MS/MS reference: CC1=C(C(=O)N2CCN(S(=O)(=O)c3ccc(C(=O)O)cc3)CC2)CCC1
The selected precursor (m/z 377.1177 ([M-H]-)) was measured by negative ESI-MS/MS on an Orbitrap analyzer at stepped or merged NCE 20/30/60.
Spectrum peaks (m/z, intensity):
41.998	48	CNO-
63.962	46	O2S-
64.970	79	HO2S-
92.050	36	C6H6N-
123.081	57	C8H11O-
139.993	24	C6H4O2S-
141.001	265	C6H5O2S-
150.092	999	C9H12NO-
156.012	248	C6H6NO2S-
193.134	27	C11H17N2O-
225.070	908	C10H13N2O2S-
333.127	423	C17H21N2O3S-
377.117	399	C18H21N2O5S-
